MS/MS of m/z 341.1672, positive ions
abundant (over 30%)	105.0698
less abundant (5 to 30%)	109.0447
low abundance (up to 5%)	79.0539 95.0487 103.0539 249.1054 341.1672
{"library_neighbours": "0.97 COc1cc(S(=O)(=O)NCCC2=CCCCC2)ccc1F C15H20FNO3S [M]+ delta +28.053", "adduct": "[M+H]+", "neutral_mass": "340.1587", "candidate_formulas": "C12H28N4O3S2 (-1.1 ppm), C19H26ClFO2 (-1.8 ppm), C20H21FN2O2 (+3.6 ppm), C12H26ClFN6S (-3.8 ppm); 23 CHNOPSFCl formulas within 5 ppm", "formula": "C20H21FN2O2", "precursor_ion": "C20H22FN2O2+", "fragments": "109.0447 C7H6F+; 105.0698 C8H9+; 79.0539 C6H7+", "smiles": "Cc1ccc(CN2CC(C(=O)CNc3ccc(F)cc3)CC2=O)cc1", "instrument": "Orbitrap ID-X", "collision_energy": "NCE 20/30/60 merged"}
